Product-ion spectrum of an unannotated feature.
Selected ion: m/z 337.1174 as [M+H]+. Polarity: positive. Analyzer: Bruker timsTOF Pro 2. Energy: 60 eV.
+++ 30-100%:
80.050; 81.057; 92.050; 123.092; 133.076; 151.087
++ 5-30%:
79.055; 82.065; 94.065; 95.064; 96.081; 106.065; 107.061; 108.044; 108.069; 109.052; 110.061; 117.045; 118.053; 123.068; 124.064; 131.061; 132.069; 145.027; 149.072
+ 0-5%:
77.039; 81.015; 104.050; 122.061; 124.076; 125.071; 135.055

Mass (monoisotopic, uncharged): 336.1097. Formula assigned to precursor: C14H17F4N2O3+. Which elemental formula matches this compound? C14H16F4N2O3. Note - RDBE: 6. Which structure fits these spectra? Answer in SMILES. c12cc(C)cnc1OCCN2C(=O)CCOCC(F)(F)C(F)F.
